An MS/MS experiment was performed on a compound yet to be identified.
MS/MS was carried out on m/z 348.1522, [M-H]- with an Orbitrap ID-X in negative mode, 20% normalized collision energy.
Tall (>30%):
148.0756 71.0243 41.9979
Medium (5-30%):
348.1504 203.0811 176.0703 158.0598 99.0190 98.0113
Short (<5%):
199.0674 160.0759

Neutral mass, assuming [M-H]-: 348.1522 + 1.0073 = 349.1595 Da.
formula_candidates=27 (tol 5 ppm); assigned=C18H21F2N3O2; error=-2.0 ppm; rdbe=9
Major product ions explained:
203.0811 C11H11N2O2-, loss of C7H9F2N
160.0759 C10H10NO-, loss of C8H10F2N2O
148.0756 C9H10NO-, loss of C9H10F2N2O
71.0243 C2H3N2O-, loss of C16H17F2NO
41.9979 CNO-, loss of C17H20F2N2O; cyanate
Pieces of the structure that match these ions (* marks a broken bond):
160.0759 *CNC(=O)CCc1ccccc1
148.0756 *NC(=O)CCc1ccccc1
71.0243 *c1noc(*)n1
This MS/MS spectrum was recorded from O=C(CCc1ccccc1)NCc1nc(C2CCC(F)(F)CC2)no1, which has the formula C18H21F2N3O2.
